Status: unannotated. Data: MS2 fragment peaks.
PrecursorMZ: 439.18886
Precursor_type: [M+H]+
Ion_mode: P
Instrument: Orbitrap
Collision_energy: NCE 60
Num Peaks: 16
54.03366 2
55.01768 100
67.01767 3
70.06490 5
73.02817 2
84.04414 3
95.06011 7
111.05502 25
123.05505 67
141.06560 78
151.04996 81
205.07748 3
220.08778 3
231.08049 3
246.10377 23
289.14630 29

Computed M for [M+H]+: 439.18886 - 1.0073 = 438.1816
Even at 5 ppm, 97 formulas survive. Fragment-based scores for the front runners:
C22H23FN6O3 0.0 ppm, 100%
C23H27N4O3P -1.1 ppm, 100%
C24H27ClN4O2 -1.5 ppm, 100%
Fragments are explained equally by C22H23FN6O3 and C23H27N4O3P; identified formula C22H23FN6O3 (0.0 ppm, RDBE 14).
Peak-by-peak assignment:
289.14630 C15H18FN4O+, loss of C7H6N2O2
246.10377 C13H13FN3O+, loss of C9H11N3O2
205.07748 C11H10FN2O+, loss of C11H14N4O2
151.04996 C7H7N2O2+, loss of C15H17FN4O
123.05505 C6H7N2O+, loss of C16H17FN4O2
111.05502 C5H7N2O+, loss of C17H17FN4O2
95.06011 C5H7N2+, loss of C17H17FN4O3
70.06490 C4H8N+, loss of C18H16FN5O3
55.01768 C3H3O+, loss of C19H21FN6O2
Product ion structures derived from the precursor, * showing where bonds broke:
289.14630 *N1CCN(c2ncnc(-c3ccc(OC)cc3)c2F)CC1
205.07748 *c1ncnc(-c2ccc(OC)cc2)c1F
151.04996 *C(=O)Cn1cnc(C)cc1=O
123.05505 *Cn1cnc(C)cc1=O
Structure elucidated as COc1ccc(-c2ncnc(N3CCN(C(=O)Cn4cnc(C)cc4=O)CC3)c2F)cc1; its formula is C22H23FN6O3.
